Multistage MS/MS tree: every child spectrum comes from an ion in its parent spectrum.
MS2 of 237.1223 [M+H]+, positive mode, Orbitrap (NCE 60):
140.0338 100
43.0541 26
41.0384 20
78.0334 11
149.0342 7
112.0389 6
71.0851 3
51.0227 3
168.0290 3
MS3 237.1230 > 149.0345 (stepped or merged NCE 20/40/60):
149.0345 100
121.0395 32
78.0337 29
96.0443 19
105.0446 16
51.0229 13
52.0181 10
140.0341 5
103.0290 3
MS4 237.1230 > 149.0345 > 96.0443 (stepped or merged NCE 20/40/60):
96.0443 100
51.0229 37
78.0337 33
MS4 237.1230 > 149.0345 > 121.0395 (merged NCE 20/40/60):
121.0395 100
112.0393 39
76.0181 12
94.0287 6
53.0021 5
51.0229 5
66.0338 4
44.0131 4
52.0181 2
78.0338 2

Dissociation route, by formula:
C12H17N2O3+ -(C5H12O)-> C7H5N2O2+ -(CO)-> C6H5N2O+
What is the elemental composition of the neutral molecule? C12H16N2O3. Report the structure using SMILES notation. CC(C)(C)CNC(=O)c1ccc(C(=O)O)cn1. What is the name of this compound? 6-[(2,2-dimethylpropyl)carbamoyl]pyridine-3-carboxylic acid.
